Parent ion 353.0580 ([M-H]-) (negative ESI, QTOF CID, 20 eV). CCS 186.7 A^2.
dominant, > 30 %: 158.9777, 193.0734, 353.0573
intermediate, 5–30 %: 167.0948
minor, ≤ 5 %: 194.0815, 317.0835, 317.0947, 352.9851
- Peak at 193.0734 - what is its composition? C8H9N4O2-
- Proposed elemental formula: C15H16Cl2N4O2
- Moieties: amide, benzene ring, aryl chloride
- Structure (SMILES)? [nH]1ncnc1C1CCC(CNC(=O)Cc2c(Cl)cccc2Cl)O1
